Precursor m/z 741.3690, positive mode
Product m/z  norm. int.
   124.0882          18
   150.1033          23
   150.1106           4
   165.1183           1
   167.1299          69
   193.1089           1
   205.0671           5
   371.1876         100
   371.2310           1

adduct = [2M+H]+
formula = C20H23FN4O2
smiles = CC(NC(=O)C1CC12CCOc1ccc(F)cc12)c1nnc2n1CCCC2
instrument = Bruker timsTOF Pro 2
collision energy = 60 eV
ccs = 247.4
